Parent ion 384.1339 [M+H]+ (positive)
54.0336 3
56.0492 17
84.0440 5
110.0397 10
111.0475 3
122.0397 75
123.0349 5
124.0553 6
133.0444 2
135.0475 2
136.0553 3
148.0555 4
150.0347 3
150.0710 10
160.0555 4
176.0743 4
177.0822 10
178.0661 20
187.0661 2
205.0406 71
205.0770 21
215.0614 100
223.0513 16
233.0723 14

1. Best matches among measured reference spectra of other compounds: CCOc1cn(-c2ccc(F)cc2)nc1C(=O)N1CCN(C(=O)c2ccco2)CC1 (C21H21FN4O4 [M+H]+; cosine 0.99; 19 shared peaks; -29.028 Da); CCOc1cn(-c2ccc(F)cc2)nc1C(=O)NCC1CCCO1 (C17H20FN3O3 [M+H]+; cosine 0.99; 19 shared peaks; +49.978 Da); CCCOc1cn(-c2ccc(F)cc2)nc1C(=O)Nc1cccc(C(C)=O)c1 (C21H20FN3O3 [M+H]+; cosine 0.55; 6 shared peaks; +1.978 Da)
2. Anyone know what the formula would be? C20H18FN3O4
3. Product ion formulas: 215.0614 C12H8FN2O+, 205.0770 C11H10FN2O+, 205.0406 C10H6FN2O2+
4. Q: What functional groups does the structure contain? amide; benzene ring; pyrazole; aryl fluoride
5. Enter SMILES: CCOc1cn(-c2ccc(F)cc2)nc1C(=O)Nc1ccc2c(c1)OCCO2
6. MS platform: Orbitrap ID-X
7. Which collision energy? 60% (normalized)
